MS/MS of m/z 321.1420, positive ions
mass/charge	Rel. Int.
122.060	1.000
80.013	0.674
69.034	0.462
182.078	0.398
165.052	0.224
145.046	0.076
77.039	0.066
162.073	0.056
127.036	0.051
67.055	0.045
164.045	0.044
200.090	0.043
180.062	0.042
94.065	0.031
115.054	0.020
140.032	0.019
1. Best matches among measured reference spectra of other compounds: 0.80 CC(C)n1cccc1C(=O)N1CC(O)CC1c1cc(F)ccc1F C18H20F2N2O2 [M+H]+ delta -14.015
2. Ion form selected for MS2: [M+H]+
3. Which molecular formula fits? C17H18F2N2O2
4. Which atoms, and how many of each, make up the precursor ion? C17H19F2N2O2+
5. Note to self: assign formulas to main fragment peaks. 182.078 C10H10F2N+; 165.052 C10H7F2+; 122.060 C7H8NO+; 80.013 C4H2NO+; 69.034 C4H5O+
6. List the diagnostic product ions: 77.039 = phenyl
7. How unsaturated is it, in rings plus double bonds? 9
8. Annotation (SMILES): OC1CC(c2cc(F)ccc2F)N(Cc2cnoc2C2CC2)C1
9. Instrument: Bruker timsTOF Pro 2
10. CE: 40 eV
11. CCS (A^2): 169.8
